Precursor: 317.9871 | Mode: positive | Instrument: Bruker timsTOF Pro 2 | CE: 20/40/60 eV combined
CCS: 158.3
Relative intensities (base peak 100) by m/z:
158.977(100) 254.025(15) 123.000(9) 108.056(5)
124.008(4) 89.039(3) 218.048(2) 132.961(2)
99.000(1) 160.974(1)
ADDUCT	[M+H]+
FRAGMENTS	124.008 C7H5Cl+; 123.000 C7H4Cl+
FORMULA	C11H9Cl2N3O2S
GROUPS	aniline nitrogen; sulfonamide; benzene ring; pyrimidine; aryl chloride
SMILES	O=S(=O)(Cc1ccc(Cl)cc1Cl)Nc1ncccn1
NAME	1-(2,4-dichlorophenyl)-N-(pyrimidin-2-yl)methanesulfonamide
